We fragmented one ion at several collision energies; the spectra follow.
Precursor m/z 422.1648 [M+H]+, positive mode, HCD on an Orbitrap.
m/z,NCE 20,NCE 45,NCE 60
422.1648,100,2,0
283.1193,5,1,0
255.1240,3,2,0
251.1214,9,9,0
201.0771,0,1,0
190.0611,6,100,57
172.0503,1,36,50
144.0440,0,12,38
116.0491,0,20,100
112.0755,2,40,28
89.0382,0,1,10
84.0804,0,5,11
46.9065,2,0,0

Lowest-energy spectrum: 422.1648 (C22H24N5O2S+) on top. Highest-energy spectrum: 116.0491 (C8H6N+) on top.
Question: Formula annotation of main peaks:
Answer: 172.0503 C9H6N3O+, 144.0440 C9H6NO+, 116.0491 C8H6N+, 112.0755 C6H10NO+, 84.0804 C5H10N+
Question: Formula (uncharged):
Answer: C22H23N5O2S
Question: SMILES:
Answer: C(=O)(c1cc(-c2ccncc2)n[nH]1)N1CCC(C(=O)Nc2cccc(SC)c2)CC1
Question: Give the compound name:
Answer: N-[3-(METHYLSULFANYL)PHENYL]-1-[5-(PYRIDIN-4-YL)-1H-PYRAZOLE-3-CARBONYL]PIPERIDINE-4-CARBOXAMIDE
